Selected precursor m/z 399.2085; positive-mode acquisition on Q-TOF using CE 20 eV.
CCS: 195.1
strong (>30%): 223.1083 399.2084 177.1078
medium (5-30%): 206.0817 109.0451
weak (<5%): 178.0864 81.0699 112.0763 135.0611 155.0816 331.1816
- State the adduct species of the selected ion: [M+H]+
- Write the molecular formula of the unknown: C23H27FN2O3
- Annotated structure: N1(C(=O)c2ccco2)CCC(C(=O)NC(c2ccccc2F)C2CCCC2)CC1
- Assigned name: N-[cyclopentyl(2-fluorophenyl)methyl]-1-(furan-2-carbonyl)piperidine-4-carboxamide
